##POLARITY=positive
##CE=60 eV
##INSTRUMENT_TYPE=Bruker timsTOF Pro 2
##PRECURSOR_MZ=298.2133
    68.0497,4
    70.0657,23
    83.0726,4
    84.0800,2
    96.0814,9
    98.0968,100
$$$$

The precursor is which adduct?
[M+H]+
What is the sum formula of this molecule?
C15H27N3O3
Assigned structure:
O=C(CN(CC)C1CC1)N1CCCC(O)(CC(=O)NC)C1
